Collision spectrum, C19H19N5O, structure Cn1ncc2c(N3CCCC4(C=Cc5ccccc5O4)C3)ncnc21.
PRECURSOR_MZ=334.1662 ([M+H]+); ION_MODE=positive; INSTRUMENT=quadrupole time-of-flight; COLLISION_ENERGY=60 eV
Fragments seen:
> 30 %: 128.0627 [C10H8+]	129.0698 [C10H9+]	133.0518 [C6H5N4+]	162.0781 [C7H8N5+]	199.0858
5–30 %: 77.0389 [C6H5+]	91.0545 [C7H7+]	107.0495 [C7H7O+]	115.0549 [C9H7+]	127.0550 [C10H7+]	131.0497 [C9H7O+]	144.0571	157.0652 [C11H9O+]	172.0756 [C11H10NO+]	174.0783 [C8H8N5+]	198.0779 [C10H8N5+]
